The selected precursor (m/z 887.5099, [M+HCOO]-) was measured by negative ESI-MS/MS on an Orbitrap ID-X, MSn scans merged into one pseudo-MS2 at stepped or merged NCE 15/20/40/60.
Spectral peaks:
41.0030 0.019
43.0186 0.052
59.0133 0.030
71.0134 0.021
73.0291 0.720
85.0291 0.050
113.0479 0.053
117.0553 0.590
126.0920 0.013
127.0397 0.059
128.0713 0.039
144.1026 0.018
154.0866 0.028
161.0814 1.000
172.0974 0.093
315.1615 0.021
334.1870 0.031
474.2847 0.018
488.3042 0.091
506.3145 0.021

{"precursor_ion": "C44H75N2O16-", "formula": "C43H74N2O14", "groups": "lactone; aldehyde; alcohol; methoxy; tertiary amine; glycoside", "smiles": "COC1C(O)CC(=O)OC(C)CC=CC=CC(OC2CCC(N(C)C)C(C)O2)C(C)CC(CC=O)C1OC1OC(C)C(OC2CC(C)(O)C(O)C(C)O2)C(N(C)C)C1O", "name": "Spiramycin", "main_family": "Streptomycetaceae"}
